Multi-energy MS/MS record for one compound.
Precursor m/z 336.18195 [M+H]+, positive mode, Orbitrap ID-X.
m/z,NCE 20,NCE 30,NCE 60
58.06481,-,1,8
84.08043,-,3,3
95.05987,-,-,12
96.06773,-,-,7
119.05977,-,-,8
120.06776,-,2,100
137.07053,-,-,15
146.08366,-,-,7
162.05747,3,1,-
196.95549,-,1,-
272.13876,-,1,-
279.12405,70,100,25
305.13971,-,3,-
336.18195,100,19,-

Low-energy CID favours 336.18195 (C19H22N5O+), whereas high-energy CID favours 120.06776 (C7H8N2+).
FRAGMENTS: 279.12405 C16H15N4O+; 120.06776 C7H8N2+
FORMULA: C19H21N5O
NAME: 1-METHYL-4-{5-[3-(3-METHYLPHENYL)-1,2,4-OXADIAZOL-5-YL]PYRIDIN-2-YL}PIPERAZINE
SMILES: Cc1cccc(-c2noc(-c3ccc(N4CCN(C)CC4)nc3)n2)c1
